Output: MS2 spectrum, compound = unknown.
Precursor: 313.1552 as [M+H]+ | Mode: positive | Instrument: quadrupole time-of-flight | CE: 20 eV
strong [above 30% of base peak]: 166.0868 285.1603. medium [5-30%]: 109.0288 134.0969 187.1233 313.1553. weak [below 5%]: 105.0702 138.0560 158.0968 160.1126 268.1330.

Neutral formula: C18H20N2O3. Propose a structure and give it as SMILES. Cc1cc(C(=O)N2CCCNC(=O)C2Cc2ccccc2)co1. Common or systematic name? 3-benzyl-4-(5-methylfuran-3-carbonyl)-1,4-diazepan-2-one.
